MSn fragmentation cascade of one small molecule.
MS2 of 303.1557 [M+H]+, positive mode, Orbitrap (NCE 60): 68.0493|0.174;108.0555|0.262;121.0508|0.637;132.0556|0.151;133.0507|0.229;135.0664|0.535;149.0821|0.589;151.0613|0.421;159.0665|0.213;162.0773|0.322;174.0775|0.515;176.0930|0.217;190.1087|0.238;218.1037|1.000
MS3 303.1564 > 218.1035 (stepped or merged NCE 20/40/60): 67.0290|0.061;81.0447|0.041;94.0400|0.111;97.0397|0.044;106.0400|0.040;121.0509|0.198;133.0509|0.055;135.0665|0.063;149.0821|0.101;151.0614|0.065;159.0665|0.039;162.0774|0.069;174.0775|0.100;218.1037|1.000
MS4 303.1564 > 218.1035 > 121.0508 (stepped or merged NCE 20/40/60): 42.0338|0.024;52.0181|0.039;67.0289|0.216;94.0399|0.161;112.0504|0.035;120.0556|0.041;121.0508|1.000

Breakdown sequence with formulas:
C14H19N6O2+ -(C4H7NO)-> C10H12N5O+ -(C5H7NO)-> C5H5N4+
Neutral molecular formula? C14H18N6O2. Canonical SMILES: Cc1nnc2c(N3CCOC(C(=O)NC4CC4)C3)nccn12.
